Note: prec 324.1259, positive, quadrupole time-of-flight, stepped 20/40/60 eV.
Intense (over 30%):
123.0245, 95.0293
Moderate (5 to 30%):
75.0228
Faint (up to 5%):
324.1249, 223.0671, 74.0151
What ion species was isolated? [M+H]+
Molecular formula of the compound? C17H14FN5O
Translate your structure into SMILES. c1(C(=O)Nc2ccccc2-c2nnnn2C2CC2)ccc(F)cc1
